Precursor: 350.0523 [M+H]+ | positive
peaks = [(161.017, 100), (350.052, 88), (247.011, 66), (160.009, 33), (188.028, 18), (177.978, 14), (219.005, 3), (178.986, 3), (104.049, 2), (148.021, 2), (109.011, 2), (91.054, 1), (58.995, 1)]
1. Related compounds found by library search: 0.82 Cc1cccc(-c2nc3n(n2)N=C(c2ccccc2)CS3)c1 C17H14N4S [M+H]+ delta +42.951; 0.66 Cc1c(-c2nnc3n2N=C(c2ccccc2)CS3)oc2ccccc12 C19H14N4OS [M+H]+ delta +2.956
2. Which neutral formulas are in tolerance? C8H17ClFN5O3S2 (+1.4 ppm), C17H11N5S2 (-1.6 ppm), C13H8FN5O6 (-2.4 ppm), C12H14F2N3O3PS (-3.2 ppm); 54 CHNOPSFCl formulas within 5 ppm
3. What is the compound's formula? C17H11N5S2
4. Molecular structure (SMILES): c1(-c2nnc3n2N=C(c2ccccc2)CS3)nc2ccccc2s1
5. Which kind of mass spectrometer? Orbitrap ID-X
6. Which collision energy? stepped or merged NCE 20/30/60
